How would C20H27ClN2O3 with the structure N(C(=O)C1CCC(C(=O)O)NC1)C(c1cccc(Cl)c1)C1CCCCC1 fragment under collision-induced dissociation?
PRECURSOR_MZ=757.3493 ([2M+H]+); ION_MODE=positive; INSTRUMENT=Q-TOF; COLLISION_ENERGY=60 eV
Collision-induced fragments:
<mz>95.086 125.016 128.069 129.101 139.032 155.080 156.065 173.092 207.090 379.178</mz>
<h>0.13 0.71 0.37 0.06 0.45 0.19 0.20 1.00 0.06 0.69</h>
<label>"C7H11+" "C7H6Cl+" "C6H10NO2+" "C6H13N2O+" "C8H8Cl+" "C7H11N2O2+" "C7H10NO3+" "C7H13N2O3+" "" "C20H28ClN2O3+"</label>
Ion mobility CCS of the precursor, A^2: 279.8
